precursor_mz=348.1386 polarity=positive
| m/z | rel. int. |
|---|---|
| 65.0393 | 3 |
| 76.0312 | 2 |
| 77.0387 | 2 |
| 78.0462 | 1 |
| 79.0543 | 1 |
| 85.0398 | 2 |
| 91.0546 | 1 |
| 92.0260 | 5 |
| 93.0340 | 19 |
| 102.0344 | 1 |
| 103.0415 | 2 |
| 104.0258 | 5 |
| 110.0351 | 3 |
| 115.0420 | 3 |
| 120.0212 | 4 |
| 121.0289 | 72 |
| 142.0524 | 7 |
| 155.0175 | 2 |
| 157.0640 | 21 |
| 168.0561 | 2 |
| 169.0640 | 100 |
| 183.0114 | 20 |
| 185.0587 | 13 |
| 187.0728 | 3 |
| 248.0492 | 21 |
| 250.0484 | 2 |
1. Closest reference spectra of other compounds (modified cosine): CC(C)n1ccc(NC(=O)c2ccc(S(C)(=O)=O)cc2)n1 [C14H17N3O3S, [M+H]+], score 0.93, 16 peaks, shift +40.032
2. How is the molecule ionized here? [M+H]+
3. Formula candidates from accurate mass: C17H21N3O3S (+2.8 ppm), C13H25F3NO2PS (+5.0 ppm), C10H18FN9O2S (+7.2 ppm); 72 CHNOPSFCl formulas within 10 ppm
4. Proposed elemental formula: C17H21N3O3S
5. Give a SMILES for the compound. CS(=O)(=O)c1ccc(C(=O)Nc2ccnn2C2CCCCC2)cc1
6. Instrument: Bruker timsTOF Pro 2
7. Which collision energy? 60 eV
8. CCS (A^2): 191.3
